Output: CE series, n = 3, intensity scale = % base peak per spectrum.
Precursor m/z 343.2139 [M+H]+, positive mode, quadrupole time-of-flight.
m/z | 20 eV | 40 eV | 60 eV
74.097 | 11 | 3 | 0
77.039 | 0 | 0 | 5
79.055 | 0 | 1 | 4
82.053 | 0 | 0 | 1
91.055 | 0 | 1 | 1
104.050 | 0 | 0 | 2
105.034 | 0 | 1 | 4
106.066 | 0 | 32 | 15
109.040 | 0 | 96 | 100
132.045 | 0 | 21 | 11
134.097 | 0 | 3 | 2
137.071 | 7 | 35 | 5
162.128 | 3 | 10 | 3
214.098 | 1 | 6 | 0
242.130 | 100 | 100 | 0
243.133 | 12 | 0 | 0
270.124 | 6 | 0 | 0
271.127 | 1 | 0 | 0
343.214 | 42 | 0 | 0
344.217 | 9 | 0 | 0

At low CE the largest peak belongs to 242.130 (C14H16N3O+); by high CE, 109.040 (C5H5N2O+) is largest.
FRAGMENTS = 242.130 C14H16N3O+; 137.071 C7H9N2O+; 132.045 C8H6NO+; 109.040 C5H5N2O+; 106.066 C7H8N+; 74.097 C4H12N+
FORMULA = C19H26N4O2
SMILES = CCN(CC)C(=O)C(NC(=O)c1cc(C)nn1CC)c1ccccc1
NAME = N,N-diethyl-2-[(1-ethyl-3-methyl-1H-pyrazol-5-yl)formamido]-2-phenylacetamide
